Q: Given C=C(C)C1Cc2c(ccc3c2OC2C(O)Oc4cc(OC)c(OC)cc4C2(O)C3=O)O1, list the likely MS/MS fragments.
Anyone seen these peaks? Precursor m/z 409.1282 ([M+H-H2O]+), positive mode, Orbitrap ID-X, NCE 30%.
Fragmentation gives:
409.128 | 0.17 [C23H21O7+]; 381.133 | 1.00 [C22H21O6+]; 377.101 | 0.11 [C22H17O6+]; 365.139 | 0.14 [C22H21O5+]; 349.107 | 0.15 [C21H17O5+]; 321.111 | 0.15 [C20H17O4+]; 203.070 | 0.20 [C12H11O3+]
